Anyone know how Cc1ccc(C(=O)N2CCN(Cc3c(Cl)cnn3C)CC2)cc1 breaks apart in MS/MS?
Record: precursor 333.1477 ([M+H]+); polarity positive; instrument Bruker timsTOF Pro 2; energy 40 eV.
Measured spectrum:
91.054 [405] C7H7+
119.050 [999] C8H7O+
129.022 [788] C5H6ClN2+
CCS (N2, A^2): 183.2
